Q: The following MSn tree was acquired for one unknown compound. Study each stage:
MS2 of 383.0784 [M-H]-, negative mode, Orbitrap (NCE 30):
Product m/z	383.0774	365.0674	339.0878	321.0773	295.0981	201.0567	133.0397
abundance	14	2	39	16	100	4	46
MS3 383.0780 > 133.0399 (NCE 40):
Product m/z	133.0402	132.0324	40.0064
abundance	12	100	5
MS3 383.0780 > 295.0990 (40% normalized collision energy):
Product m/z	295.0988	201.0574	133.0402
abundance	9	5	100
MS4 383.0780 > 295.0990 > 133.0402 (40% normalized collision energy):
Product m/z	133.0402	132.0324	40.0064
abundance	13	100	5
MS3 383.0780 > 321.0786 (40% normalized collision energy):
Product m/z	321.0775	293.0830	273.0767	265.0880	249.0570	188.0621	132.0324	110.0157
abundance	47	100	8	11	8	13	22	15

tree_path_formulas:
C18H12FN4O5- -(C2O4)-> C16H12FN4O-
C18H12FN4O5- -(CH2O3)-> C17H10FN4O2-
1. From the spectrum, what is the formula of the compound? C18H13FN4O5
2. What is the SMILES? O=C(O)c1ccc(Nc2nc(Nc3ccc(O)c(C(=O)O)c3)ncc2F)cc1
3. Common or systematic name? 5-((4-(4-Carboxyanilino)-5-fluoropyrimidin-2-yl)amino)-2-hydroxybenzoic acid
